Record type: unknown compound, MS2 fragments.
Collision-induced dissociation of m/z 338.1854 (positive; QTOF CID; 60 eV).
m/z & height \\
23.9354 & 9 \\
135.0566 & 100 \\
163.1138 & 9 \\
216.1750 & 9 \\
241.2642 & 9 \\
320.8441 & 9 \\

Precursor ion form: [M+H]+. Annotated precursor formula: C20H24N3O2+. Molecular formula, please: C20H23N3O2. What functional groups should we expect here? amide, benzene ring, pyridine. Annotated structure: CC(C)c1ccc2c(c1)CCCN2C(=O)CNC(=O)c1cccnc1.
